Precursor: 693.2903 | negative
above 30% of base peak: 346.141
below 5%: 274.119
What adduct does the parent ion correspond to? [2M-H]-. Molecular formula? C17H21N3O5. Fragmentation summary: 346.141 C17H20N3O5-. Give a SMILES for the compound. Cn1c(=O)[nH]c2ccc(C(=O)N(CCC(=O)O)CC3CCCO3)cc21. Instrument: Bruker timsTOF Pro 2. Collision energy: 20 eV. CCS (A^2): 249.7.
